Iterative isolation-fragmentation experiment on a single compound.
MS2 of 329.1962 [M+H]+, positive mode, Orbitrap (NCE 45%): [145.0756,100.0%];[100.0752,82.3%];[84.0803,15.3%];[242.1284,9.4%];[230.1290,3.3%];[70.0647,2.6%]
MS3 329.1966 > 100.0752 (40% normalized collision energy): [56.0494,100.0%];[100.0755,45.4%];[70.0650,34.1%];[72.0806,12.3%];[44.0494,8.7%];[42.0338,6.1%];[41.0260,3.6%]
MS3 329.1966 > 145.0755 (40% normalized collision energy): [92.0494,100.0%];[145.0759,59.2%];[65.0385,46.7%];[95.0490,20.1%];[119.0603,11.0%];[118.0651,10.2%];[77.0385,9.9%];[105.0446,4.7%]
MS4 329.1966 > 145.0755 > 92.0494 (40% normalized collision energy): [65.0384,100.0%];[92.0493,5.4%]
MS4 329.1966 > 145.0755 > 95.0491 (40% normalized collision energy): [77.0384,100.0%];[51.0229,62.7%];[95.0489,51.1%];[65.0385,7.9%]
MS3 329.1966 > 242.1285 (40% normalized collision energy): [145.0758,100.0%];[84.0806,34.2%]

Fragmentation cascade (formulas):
C18H25N4O2+ -(C13H15N3O)-> C5H10NO+
C18H25N4O2+ -(C9H16N2O2)-> C9H9N2+ -(C3H3N)-> C6H6N+
C18H25N4O2+ -(C4H9NO)-> C14H16N3O+
Q: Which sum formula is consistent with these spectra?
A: C18H24N4O2
Q: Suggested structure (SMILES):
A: O=C(Cn1c(CN2CCOCC2)nc2ccccc21)N1CCCC1
